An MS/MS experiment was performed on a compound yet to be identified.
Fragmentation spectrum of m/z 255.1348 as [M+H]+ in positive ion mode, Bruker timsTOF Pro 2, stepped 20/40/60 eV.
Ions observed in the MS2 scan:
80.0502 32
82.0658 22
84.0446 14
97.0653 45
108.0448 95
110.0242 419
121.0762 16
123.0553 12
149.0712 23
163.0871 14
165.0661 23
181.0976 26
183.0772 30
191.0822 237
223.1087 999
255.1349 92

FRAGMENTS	223.1087 C11H15N2O3+, 191.0822 C10H11N2O2+, 110.0242 C5H4NO2+, 108.0448 C6H6NO+, 97.0653 C6H9O+, 80.0502 C5H6N+
NEUTRAL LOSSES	CH4O (methanol) to 223.1087
FORMULA	C12H18N2O4
NAME	3-[(2S,4R)-4-methoxy-2-(methoxymethyl)pyrrolidine-1-carbonyl]-5-methyl-1,2-oxazole
SMILES	C1C(OC)CN(C(=O)c2cc(C)on2)C1COC
